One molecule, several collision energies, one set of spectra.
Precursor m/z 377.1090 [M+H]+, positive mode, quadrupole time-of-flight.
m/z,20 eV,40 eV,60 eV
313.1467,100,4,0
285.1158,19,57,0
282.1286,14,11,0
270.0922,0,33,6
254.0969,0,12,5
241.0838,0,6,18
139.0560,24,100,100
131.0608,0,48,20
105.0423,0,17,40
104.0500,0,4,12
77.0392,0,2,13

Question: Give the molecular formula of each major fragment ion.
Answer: 285.1158 C15H17N4S+, 139.0560 C8H8FO+
Question: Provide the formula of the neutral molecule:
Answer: C17H17FN4O3S
Question: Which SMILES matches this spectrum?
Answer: c1cccc(-c2nnc(S(=O)(=O)Cc3ccc(OC)c(F)c3)n2CC)n1
